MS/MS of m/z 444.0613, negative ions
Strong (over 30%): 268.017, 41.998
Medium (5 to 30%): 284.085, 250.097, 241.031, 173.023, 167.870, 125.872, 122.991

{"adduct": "[M+Cl]-", "candidate_formulas": "C21H19N3O2S2 (+0.1 ppm), C13H20F5N3O2S2 (+0.5 ppm), C18H20NO8P (-1.8 ppm); 101 CHNOPSFCl formulas within 5 ppm", "formula": "C21H19N3O2S2", "fragments": "122.991 C6H3OS-, 41.998 CNO-", "smiles": "CC(C)N1C(=O)c2cccnc2Sc2cc(NC(=O)Cc3ccsc3)ccc21", "instrument": "Orbitrap ID-X", "collision_energy": "NCE 60"}
